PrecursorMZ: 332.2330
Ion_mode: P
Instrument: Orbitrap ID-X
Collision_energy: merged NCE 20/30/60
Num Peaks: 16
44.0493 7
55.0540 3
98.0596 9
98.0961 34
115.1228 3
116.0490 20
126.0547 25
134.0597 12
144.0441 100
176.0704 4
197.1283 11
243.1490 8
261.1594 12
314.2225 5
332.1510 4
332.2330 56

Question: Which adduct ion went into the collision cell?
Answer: [M+H]+
Question: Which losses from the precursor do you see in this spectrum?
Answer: C4H9N (pyrrolidine) to 261.1594
Question: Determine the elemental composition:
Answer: C19H29N3O2
Question: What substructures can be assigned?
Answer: amide, tertiary amine, benzene ring, pyrrolidine
Question: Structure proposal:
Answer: CC(C)c1ccc(NC(=O)CCC(=O)NCCN2CCCC2)cc1
Question: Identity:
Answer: N~1~-(4-isopropylphenyl)-N~4~-[2-(1-pyrrolidinyl)ethyl]succinamide
